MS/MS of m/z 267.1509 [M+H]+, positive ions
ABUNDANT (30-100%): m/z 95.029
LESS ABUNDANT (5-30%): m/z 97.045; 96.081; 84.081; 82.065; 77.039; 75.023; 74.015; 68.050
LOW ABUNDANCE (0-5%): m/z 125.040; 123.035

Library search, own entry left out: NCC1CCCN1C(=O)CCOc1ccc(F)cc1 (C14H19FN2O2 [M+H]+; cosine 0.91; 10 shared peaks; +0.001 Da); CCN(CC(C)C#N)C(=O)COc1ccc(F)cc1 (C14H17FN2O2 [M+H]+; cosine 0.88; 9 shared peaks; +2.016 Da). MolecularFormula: C14H19FN2O2. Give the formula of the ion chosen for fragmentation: C14H20FN2O2+. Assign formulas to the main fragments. 97.045 C6H6F+, 95.029 C6H4F+, 84.081 C5H10N+, 82.065 C5H8N+, 77.039 C6H5+, 75.023 C6H3+, 74.015 C6H2+, 68.050 C4H6N+. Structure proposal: CNC1CCCN(C(=O)COc2cccc(F)c2)C1. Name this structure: 2-(3-fluorophenoxy)-1-[3-(methylamino)piperidin-1-yl]ethan-1-one. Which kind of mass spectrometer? Bruker timsTOF Pro 2. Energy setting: 60 eV. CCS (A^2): 155.5.
